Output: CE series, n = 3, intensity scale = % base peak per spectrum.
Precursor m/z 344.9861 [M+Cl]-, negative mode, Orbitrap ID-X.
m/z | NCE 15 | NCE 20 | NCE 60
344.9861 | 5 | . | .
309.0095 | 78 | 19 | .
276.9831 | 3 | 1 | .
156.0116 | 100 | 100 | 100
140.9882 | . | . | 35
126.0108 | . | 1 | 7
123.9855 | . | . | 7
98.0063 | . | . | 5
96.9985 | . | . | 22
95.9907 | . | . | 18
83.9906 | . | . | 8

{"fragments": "309.0095 C13H10ClN2O3S-; 156.0116 C6H6NO2S-; 96.9985 C4H3NS-; 95.9907 C4H2NS-", "formula": "C13H11ClN2O3S", "name": "methyl 3-{[(4-chloroanilino)carbonyl]amino}-2-thiophenecarboxylate", "smiles": "COC(=O)c1sccc1NC(=O)Nc1ccc(Cl)cc1"}
